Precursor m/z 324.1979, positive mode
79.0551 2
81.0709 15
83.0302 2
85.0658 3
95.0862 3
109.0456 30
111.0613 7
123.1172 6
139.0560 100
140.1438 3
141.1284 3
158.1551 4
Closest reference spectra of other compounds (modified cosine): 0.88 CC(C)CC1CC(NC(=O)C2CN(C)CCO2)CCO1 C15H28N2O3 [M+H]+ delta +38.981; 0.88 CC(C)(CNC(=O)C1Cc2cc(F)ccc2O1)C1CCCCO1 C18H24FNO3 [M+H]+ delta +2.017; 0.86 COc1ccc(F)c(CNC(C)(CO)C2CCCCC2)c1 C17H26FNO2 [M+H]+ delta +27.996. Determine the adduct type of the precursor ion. [M+H]+. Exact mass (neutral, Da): 323.1897. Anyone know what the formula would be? C18H26FNO3. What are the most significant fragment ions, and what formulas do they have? 139.0560 C8H8FO+, 109.0456 C7H6F+, 81.0709 C6H9+. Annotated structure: COc1ccc(F)cc1CC(=O)NCC1CCCOC1C(C)C. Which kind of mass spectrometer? Bruker timsTOF Pro 2. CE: 40 eV. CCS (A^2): 175.4.
